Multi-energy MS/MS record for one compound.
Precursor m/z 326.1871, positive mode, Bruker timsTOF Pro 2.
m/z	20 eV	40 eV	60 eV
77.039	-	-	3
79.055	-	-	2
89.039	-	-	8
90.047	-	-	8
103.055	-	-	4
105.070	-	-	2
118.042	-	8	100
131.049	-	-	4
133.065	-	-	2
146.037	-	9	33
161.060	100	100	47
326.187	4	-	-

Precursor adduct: [M+H]+
Major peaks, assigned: 161.060 C10H9O2+
MolecularFormula: C19H23N3O2
Please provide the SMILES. COc1ccc2oc(CN3CCC(Cc4cnn(C)c4)C3)cc2c1
